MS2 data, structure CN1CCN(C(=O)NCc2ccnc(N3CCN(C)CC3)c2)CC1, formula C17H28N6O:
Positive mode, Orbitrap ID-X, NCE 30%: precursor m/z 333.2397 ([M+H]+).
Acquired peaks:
101.107 ... 100 "C5H13N2+", 176.082 ... 33 "C9H10N3O+", 233.140 ... 18 "C12H17N4O+"
276.182 ... 3 "C14H22N5O+"
